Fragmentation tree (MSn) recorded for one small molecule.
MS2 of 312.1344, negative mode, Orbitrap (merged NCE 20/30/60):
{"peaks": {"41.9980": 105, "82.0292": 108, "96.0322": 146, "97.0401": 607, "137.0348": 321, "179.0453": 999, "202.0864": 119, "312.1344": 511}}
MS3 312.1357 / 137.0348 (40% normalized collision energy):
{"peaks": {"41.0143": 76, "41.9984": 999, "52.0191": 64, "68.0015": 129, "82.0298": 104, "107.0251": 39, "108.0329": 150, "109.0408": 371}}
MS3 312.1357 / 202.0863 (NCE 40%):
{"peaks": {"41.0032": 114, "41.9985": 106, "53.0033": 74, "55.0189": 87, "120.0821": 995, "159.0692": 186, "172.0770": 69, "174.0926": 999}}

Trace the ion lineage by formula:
C17H18N3O3-, minus C11H13NO gives C6H5N2O2-
C17H18N3O3-, minus C5H6N2O gives C12H12NO2-
ADDUCT: [M-H]-
FORMULA: C17H19N3O3
SMILES: CCc1ccc(N2CC(C(=O)Nc3cc(C)on3)CC2=O)cc1
